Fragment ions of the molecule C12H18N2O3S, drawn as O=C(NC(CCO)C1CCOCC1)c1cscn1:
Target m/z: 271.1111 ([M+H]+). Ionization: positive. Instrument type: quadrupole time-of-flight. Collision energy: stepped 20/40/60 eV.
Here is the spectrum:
Ion m/z | INTENSITY | Annotation
:--- | :--- | :---
77.040 | 6 | C6H5+
79.055 | 15 | C6H7+
81.071 | 7 | C6H9+
83.991 | 12 | C3H2NS+
91.055 | 9 | C7H7+
95.087 | 11 | C7H11+
97.065 | 4 | C6H9O+
107.087 | 8 | C8H11+
111.986 | 100 | C4H2NOS+
125.097 | 4 | C8H13O+
129.013 | 66 | C4H5N2OS+
143.108 | 4 | C8H15O2+
155.028 | 3 | C6H7N2OS+
225.070 | 6 | C10H13N2O2S+
253.102 | 49 | C12H17N2O2S+
271.112 | 53 | C12H19N2O3S+
CCS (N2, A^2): 160.5
